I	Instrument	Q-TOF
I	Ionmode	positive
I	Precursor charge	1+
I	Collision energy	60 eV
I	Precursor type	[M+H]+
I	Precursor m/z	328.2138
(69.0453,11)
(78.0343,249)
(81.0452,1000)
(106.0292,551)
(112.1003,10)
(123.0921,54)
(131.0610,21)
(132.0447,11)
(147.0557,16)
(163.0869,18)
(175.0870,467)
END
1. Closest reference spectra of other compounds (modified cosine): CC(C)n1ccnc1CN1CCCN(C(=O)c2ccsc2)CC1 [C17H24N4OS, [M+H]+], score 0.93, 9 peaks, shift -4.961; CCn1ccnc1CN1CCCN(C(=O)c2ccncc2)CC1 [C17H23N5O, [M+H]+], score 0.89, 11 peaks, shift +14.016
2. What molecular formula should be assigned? C18H25N5O
3. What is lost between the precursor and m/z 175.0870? C8H15N3
4. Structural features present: amide, tertiary amine, pyridine, imidazole
5. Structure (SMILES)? CC(C)n1ccnc1CN1CCCN(C(=O)c2ccncc2)CC1
